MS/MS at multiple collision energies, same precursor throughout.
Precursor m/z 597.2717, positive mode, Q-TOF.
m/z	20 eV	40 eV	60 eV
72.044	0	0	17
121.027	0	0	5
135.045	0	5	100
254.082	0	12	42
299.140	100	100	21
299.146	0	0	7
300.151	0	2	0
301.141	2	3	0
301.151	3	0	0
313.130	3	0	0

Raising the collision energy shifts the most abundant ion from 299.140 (C17H19N2O3+) to 135.045 (C8H7O2+).
adduct: [2M+H]+
fragments: 299.140 C17H19N2O3+, 254.082 C15H12NO3+, 135.045 C8H7O2+, 72.044 C3H6NO+
formula: C17H18N2O3
smiles: COc1ccc(C(=O)Nc2ccc(C(=O)N(C)C)cc2)cc1
name: N-[4-(dimethylcarbamoyl)phenyl]-4-methoxybenzamide
